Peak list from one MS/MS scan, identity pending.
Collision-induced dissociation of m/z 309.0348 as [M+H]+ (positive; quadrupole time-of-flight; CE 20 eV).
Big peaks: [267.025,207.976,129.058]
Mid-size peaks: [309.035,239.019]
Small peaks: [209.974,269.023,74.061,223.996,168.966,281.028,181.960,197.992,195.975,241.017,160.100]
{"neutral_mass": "308.0273", "fragments": "267.025 C10H12BrN4+", "formula": "C12H13BrN4O", "groups": "amide, benzene ring, aryl bromide", "smiles": "CC(=O)N(C)Cc1cn(-c2ccc(Br)cc2)nn1"}
